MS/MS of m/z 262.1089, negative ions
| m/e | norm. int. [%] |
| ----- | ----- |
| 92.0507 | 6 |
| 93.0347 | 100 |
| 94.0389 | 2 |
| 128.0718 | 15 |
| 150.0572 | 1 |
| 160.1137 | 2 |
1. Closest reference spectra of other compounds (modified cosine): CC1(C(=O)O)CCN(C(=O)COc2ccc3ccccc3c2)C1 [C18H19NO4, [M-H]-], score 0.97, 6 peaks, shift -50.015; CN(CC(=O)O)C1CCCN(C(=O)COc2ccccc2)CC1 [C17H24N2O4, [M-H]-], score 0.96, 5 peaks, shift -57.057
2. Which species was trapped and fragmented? [M-H]-
3. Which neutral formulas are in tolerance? C14H17NO4 (+1.6 ppm), C12H19F2NOS (+2.4 ppm), C11H18FNO5 (-2.8 ppm), C15H18FNS (+6.8 ppm); 14 CHNOPSFCl formulas within 10 ppm
4. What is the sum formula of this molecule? C14H17NO4
5. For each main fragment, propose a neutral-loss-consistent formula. 128.0718 C6H10NO2-; 93.0347 C6H5O-; 92.0507 C6H6N-
6. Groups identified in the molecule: carboxylic acid; amide; benzene ring; piperidine
7. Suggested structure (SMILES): O=C(O)C1CCCN(C(=O)COc2ccccc2)C1
8. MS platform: Bruker timsTOF Pro 2
9. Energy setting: 40 eV
10. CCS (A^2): 162.4
